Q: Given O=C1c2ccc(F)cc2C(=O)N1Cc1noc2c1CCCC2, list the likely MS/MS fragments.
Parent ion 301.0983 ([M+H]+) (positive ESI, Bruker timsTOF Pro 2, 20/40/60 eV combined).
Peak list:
mz,intensity
178.031,100
301.099,24
151.020,20
95.029,9
123.024,8
148.021,6
136.076,5
122.017,5
91.054,3
75.023,2
